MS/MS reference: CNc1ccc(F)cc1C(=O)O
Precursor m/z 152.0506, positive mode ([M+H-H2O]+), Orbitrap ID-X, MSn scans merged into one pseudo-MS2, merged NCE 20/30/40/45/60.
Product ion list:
m_z = np.array([51.0228, 57.0134, 75.0227, 83.0289, 95.0289, 95.0489, 96.0368, 97.0447, 107.0290, 109.0447, 113.0395, 123.0239, 124.0555, 134.0399, 152.0505])
h = np.array([9, 5, 20, 10, 5, 12, 25, 23, 17, 12, 13, 6, 67, 25, 100])
assignment = ["", "", "C6H3+", "", "C6H4F+", "C6H7O+", "C6H5F+", "C6H6F+", "C7H4F+", "C7H6F+", "C6H6FO+", "C7H4FO+", "C7H7FN+", "C8H5FN+", "C8H7FNO+"]
